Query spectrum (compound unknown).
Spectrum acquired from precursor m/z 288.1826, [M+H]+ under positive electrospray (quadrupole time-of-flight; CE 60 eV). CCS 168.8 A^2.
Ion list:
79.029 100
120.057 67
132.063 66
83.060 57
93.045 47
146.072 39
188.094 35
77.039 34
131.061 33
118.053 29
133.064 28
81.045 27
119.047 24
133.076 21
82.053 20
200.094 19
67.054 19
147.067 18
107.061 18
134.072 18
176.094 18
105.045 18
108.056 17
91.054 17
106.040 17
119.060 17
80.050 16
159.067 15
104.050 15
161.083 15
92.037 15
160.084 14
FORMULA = C15H21N5O
SMILES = n1nc(-n2ccc(C)n2)ccc1N1CCCC(CCO)C1
